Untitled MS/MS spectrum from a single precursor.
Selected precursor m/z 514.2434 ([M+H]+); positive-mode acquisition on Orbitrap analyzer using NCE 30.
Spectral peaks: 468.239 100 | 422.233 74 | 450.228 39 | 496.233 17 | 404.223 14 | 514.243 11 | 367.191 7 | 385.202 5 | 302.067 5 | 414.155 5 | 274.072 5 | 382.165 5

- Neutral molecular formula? C28H35NO8
- Can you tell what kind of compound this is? Amino acids, peptides, and analogues
- Inferred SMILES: CC(C)=CCCC1(C)Oc2cc3c(c4c2C2C(O4)C(C)(O)CCC21)CN(C(CCC(=O)O)C(=O)O)C3=O
